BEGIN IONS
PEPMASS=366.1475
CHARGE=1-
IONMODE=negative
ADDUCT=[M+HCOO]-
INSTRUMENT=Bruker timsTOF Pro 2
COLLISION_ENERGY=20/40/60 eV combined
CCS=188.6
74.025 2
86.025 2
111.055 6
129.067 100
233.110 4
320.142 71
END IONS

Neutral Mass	321.1489
Formula	C16H20FN3O3
Precursor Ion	C17H21FN3O5-
Fragments	320.142 C16H19FN3O3-, 233.110 C13H14FN2O-, 129.067 C5H9N2O2-, 111.055 C5H7N2O-
Smiles	NC(=O)C1CN(C(=O)NC2CC(c3cccc(F)c3)C2)CCO1
